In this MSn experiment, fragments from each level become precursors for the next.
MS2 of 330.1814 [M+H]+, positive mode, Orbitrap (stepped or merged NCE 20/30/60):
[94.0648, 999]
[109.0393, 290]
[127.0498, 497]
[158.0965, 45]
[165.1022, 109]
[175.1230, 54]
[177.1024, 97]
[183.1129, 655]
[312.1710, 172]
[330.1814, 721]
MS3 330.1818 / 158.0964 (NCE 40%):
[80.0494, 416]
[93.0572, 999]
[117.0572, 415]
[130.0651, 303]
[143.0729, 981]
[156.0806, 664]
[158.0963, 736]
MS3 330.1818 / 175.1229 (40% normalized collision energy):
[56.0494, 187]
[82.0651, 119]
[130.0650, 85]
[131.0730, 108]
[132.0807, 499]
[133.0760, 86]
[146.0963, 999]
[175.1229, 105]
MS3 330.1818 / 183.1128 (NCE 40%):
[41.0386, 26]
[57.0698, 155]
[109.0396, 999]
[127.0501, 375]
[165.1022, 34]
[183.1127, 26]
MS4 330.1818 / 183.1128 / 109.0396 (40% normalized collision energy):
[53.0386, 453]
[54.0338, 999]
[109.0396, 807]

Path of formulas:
C18H24N3O3+, minus C7H12N2O3 gives C11H12N+
C18H24N3O3+, minus C7H9NO3 gives C11H15N2+
C18H24N3O3+, minus C9H9NO gives C9H15N2O2+, minus C4H10O gives C5H5N2O+
FORMULA: C18H23N3O3
SMILES: c1cnccc1CC1(O)CCN(C(=O)Cc2c(C)noc2C)CC1
